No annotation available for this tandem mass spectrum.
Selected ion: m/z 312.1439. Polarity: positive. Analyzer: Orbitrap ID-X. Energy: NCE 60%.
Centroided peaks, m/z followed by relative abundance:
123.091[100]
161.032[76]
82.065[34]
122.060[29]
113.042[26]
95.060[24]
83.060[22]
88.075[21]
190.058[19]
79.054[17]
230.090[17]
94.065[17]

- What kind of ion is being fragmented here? [M+H]+
- Monoisotopic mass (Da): 311.1358
- Precursor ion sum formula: C14H17F3N5+
- What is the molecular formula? C14H16F3N5
- Rings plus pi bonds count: 8
- Predicted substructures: aniline nitrogen, imidazole, pyrimidine, trifluoromethyl
- Inferred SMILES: Cc1nc(N2CC(Cn3ccnc3C)C2)cc(C(F)(F)F)n1
